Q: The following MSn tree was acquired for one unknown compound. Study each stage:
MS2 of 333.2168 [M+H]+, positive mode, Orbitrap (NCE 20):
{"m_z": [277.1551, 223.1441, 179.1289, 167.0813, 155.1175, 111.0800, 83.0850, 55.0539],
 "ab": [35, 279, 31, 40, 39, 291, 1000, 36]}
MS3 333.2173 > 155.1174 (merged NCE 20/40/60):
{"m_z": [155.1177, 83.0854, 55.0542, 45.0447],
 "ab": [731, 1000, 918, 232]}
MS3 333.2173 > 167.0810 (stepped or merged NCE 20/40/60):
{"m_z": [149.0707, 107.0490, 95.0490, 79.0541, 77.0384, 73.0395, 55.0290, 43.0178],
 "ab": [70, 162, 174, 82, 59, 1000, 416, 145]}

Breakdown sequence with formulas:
C19H29N2O3+ -(C11H14O2)-> C8H15N2O+
C19H29N2O3+ -(C11H18O)-> C8H11N2O2+
{"formula": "C19H28N2O3", "smiles": "CC(C)(C)c1ccc(OCC(=O)NNC(=O)C2CCCCC2)cc1"}
